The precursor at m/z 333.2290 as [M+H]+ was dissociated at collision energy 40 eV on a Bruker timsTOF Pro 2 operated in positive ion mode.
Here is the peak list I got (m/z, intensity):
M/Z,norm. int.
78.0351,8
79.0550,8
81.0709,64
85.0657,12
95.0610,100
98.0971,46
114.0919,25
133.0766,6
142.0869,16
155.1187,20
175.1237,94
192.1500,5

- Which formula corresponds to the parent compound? C18H28N4O2
- Predicted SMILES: C1CC(NC(=O)CNC(=O)C(C)(C)C)CCC1Nc1ccccn1
